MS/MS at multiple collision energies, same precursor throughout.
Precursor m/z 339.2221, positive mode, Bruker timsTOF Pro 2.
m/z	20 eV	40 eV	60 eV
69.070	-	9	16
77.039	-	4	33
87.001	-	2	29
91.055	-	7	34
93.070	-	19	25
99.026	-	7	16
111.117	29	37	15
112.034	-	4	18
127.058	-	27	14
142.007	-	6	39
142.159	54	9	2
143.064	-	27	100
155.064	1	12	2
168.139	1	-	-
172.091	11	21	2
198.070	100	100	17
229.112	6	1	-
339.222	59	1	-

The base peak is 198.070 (C8H12N3OS+) when the collision energy is low and 143.064 (C6H11N2S+) when it is high.
1. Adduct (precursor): [M+H]+
2. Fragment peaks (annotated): 198.070 C8H12N3OS+; 172.091 C7H14N3S+; 155.064 C7H11N2S+; 143.064 C6H11N2S+; 142.159 C9H20N+; 142.007 C4H4N3OS+; 111.117 C8H15+; 93.070 C7H9+
3. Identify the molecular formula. C17H30N4OS
4. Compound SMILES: CC(C)(C)c1nnc(CNC(=O)N(C)C(C)C2CCCCC2)s1
